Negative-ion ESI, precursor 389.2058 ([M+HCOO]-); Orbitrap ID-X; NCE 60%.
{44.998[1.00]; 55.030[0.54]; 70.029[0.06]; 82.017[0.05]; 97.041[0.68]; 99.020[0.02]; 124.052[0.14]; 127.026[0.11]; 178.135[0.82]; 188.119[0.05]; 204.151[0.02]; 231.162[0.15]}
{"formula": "C16H24N8O", "precursor_ion": "C17H25N8O3-", "fragments": "231.162 C13H19N4-, 188.119 C11H14N3-, 178.135 C10H16N3-, 70.029 C3H4NO-", "smiles": "Cc1nc(C2CCN(C)CC2)c2n1CCN(C(=O)Cn1cnnn1)C2"}
